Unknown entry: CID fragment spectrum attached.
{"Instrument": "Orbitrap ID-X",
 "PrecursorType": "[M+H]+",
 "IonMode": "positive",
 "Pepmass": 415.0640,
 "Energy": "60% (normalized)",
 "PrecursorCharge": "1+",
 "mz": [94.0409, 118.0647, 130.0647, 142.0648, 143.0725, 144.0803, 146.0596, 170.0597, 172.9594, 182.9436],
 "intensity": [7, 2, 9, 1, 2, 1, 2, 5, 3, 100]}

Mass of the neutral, [M+H]+ basis: 415.0640 - 1.0073 = 414.0567 Da
Allowing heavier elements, C20H19BrN2O3 fits at -2.9 ppm (RDBE 12).
Breaking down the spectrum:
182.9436 C7H4BrO+, loss of C13H16N2O2
170.0597 C11H8NO+, loss of C9H12BrNO2
130.0647 C9H8N+, loss of C11H12BrNO3; indolylmethyl (quinolinium)
Parts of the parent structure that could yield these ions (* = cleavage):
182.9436 *C(=O)c1ccccc1Br
170.0597 *C(=O)C(*)Cc1c[nH]c2ccccc12
130.0647 *Cc1c[nH]c2ccccc12
Formula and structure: C20H19BrN2O3; CCOC(=O)C(Cc1c[nH]c2ccccc12)NC(=O)c1ccccc1Br
